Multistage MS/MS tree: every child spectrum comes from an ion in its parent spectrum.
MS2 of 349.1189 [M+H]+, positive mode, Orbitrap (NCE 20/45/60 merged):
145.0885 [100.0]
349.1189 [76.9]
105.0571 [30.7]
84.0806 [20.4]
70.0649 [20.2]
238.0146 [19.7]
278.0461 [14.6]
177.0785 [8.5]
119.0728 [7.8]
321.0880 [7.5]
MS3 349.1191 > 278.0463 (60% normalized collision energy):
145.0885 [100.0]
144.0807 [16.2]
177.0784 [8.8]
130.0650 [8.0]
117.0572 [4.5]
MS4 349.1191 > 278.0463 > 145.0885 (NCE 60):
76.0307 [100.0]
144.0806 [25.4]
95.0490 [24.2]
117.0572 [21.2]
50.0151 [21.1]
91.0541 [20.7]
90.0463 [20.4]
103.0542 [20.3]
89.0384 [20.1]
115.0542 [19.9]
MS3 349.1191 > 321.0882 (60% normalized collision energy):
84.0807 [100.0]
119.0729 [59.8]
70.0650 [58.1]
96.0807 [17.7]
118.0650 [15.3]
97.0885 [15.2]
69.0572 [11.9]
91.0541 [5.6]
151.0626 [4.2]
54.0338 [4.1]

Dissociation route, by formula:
C15H20F3N2O2S+ -(C4H9N)-> C11H11F3NO2S+ -(CF3O2S)-> C10H11N+
C15H20F3N2O2S+ -(C2H4)-> C13H16F3N2O2S+
Molecular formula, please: C15H19F3N2O2S. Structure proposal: O=S(=O)(c1ccc(N2CCC(N3CCCC3)C2)cc1)C(F)(F)F.
